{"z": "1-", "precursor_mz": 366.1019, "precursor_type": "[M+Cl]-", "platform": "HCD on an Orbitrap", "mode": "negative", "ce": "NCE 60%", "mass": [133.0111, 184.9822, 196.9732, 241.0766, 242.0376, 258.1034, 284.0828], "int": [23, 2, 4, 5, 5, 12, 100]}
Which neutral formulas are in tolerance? C14H22ClF4NO (-0.3 ppm), C20H17N3O2 (+1.3 ppm), C12H21N5O4S (+3.2 ppm); 30 CHNOPSFCl formulas within 5 ppm
Molecular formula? C20H17N3O2
Which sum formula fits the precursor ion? C20H17ClN3O2-
Identify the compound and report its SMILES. CCOC(=O)Nc1cccc(-c2nccc3c2[nH]c2ccccc23)c1
